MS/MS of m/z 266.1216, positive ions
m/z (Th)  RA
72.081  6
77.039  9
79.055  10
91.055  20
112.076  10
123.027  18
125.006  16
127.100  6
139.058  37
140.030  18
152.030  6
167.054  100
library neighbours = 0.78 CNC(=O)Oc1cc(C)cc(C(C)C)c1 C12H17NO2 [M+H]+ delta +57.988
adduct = [M+H]+
neutral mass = 265.1136
formula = C14H19NO2S
fragments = 167.054 C9H11OS+, 139.058 C8H11S+, 91.055 C7H7+
smiles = O=C(NC1CC1C)C(C)Oc1ccc(SC)cc1
instrument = Bruker timsTOF Pro 2
collision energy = stepped 20/40/60 eV
ccs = 245.6
